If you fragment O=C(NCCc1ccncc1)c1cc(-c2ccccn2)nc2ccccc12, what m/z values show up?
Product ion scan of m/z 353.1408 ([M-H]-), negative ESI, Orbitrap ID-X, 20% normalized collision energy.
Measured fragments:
strong (>30%): 205.075 353.138
medium (5-30%): 41.998 92.050 223.086
weak (<5%): 248.081
